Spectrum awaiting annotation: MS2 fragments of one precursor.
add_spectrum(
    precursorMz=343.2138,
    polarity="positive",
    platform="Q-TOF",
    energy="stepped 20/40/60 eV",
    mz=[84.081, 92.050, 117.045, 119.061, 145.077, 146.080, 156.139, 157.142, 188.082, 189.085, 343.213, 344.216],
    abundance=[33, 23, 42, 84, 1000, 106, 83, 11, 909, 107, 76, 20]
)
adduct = [M+H]+
formula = C19H26N4O2
rdbe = 9
smiles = Cc1cccc2nc(CNC(=O)N3CCC(OCC4CC4)CC3)cn12
